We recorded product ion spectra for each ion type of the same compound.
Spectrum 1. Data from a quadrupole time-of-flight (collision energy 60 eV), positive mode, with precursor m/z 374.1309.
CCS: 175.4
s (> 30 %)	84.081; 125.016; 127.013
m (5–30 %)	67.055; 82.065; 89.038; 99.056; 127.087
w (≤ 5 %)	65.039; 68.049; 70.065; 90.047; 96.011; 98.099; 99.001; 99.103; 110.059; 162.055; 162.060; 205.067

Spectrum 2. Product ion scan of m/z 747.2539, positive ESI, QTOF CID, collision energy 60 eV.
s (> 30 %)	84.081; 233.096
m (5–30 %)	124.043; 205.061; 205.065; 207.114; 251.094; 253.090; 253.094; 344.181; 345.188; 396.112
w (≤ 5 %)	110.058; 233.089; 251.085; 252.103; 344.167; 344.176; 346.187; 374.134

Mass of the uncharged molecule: 373.1236 from 374.1309 as [M+H]+, 373.1233 from 747.2539 as [2M+H]+.
Formula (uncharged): C16H24ClN3O3S. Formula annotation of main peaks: from the [2M+H]+ precursor, 251.094 C13H16ClN2O+; 124.043 C3H10NO2S+; 110.058 C6H8NO+; 84.081 C5H10N+. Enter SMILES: CCN(C1CCN(C(=O)NCc2ccccc2Cl)CC1)S(C)(=O)=O.
